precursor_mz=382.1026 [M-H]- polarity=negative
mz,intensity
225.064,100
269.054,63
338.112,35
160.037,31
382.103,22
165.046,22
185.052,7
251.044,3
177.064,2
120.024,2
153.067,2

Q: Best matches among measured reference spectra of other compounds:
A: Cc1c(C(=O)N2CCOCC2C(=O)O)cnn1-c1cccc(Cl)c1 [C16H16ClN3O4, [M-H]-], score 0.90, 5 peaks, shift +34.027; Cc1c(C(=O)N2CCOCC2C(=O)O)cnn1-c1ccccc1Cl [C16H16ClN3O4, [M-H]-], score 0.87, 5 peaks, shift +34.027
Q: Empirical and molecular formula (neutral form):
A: C17H16F3N3O4
Q: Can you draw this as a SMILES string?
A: Cc1c(C(=O)N2CCOCC2C(=O)O)cnn1-c1cccc(C(F)(F)F)c1
Q: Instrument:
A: Bruker timsTOF Pro 2
Q: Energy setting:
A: 20/40/60 eV combined
Q: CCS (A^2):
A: 192.9
